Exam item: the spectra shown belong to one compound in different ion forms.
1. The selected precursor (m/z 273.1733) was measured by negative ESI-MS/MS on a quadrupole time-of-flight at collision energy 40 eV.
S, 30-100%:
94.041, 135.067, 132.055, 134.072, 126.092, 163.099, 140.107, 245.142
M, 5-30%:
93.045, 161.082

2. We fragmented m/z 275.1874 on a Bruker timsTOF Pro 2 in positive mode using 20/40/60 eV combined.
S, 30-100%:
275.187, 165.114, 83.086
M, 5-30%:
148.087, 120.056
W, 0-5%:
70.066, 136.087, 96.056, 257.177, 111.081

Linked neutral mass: 274.1806 from 273.1733 as [M-H]-; 274.1801 from 275.1874 as [M+H]+
{"formula": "C15H22N4O", "fragments": "from the [M-H]- precursor, 135.067 C6H7N4-; 134.072 C7H8N3-; 132.055 C7H6N3-; 126.092 C7H12NO-; 94.041 C4H4N3-", "smiles": "O=C(C1CCCCC1)N1CCC(Nc2cnccn2)C1", "name": "N-(1-cyclohexanecarbonylpyrrolidin-3-yl)pyrazin-2-amine"}
